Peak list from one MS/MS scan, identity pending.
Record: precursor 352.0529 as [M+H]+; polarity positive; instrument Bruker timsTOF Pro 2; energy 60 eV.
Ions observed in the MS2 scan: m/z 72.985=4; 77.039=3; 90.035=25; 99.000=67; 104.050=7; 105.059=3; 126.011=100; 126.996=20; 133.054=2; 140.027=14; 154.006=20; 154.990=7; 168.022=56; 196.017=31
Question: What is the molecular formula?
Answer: C15H14ClN3O3S
Question: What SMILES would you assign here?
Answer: CC(=O)Nc1ccc(Cl)c(C(=O)Nc2nc3c(s2)COCC3)c1
